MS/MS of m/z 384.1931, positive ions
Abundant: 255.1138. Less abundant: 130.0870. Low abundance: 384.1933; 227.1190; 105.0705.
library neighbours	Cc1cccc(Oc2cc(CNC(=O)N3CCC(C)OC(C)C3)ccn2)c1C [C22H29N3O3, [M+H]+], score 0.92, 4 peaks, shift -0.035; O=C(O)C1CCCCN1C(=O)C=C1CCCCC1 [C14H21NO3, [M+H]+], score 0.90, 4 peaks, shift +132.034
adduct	[M+H]+
neutral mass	383.1845
formula	C21H25N3O4
fragments	255.1138 C15H15N2O2+, 130.0870 C6H12NO2+
rdbe	11
smiles	Cc1cccc(Oc2cc(CNC(=O)N3CC4COCC(C3)O4)ccn2)c1C
instrument	Bruker timsTOF Pro 2
collision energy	40 eV
